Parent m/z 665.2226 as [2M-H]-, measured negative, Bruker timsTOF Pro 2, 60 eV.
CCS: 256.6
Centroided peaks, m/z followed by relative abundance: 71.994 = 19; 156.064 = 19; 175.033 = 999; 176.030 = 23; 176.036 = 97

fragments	175.033 C9H7N2S-
formula	C16H19N3O3S
rdbe	9
groups	alcohol; urea; benzene ring; thiazole
smiles	O=C(NCC1(O)CCOCC1)Nc1ncc(-c2ccccc2)s1
name	1-[(4-hydroxyoxan-4-yl)methyl]-3-(5-phenyl-1,3-thiazol-2-yl)urea
